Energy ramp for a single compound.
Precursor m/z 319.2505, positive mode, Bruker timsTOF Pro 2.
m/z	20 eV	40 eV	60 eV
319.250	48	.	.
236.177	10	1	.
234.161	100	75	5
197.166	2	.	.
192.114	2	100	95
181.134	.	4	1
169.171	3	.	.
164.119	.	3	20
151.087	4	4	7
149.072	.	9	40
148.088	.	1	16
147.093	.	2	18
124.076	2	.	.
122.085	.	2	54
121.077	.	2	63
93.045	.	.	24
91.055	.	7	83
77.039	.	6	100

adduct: [M+H]+
fragments: 236.177 C13H22N3O+, 234.161 C13H20N3O+, 192.114 C10H14N3O+, 164.119 C9H14N3+, 149.072 C8H9N2O+, 148.088 C8H10N3+, 147.093 C9H11N2+, 122.085 C7H10N2+
formula: C18H30N4O
smiles: C(=O)(c1cc(CC)nnc1C)N(CCC)CCN1CCCCC1
